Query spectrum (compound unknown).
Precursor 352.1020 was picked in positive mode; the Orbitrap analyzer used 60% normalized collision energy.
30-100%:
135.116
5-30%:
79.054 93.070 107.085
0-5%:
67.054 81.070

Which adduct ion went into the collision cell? [M+H]+. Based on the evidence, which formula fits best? C16H22BrN3O. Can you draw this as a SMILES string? O=C(CCn1cc(Br)cn1)NC12CC3CC(CC(C3)C1)C2.
